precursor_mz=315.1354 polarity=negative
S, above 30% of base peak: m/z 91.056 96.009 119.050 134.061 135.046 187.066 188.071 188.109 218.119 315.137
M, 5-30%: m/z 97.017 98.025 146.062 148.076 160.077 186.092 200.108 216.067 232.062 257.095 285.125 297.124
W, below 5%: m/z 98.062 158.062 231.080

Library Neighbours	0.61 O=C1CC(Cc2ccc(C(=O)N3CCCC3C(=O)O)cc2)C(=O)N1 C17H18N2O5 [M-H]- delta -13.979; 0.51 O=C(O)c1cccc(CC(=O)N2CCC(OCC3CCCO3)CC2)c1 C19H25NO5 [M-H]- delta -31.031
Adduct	[M-H]-
Candidate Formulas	C17H26ClFS (-0.3 ppm), C17H20N2O4 (+1.2 ppm), C15H19F3N2O2 (+8.9 ppm); 46 CHNOPSFCl formulas within 10 ppm
Formula	C17H20N2O4
Precursor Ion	C17H19N2O4-
Fragments	218.119 C13H16NO2-, 188.109 C12H14NO-, 188.071 C11H10NO2-, 119.050 C8H7O-, 96.009 C4H2NO2-
Smiles	O=C1CC(Cc2ccc(C(=O)N3CCCC3CO)cc2)C(=O)N1
Name	3-({4-[(2R)-2-(hydroxymethyl)pyrrolidine-1-carbonyl]phenyl}methyl)pyrrolidine-2,5-dione
Instrument	Bruker timsTOF Pro 2
Collision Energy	40 eV
Ccs	171.2
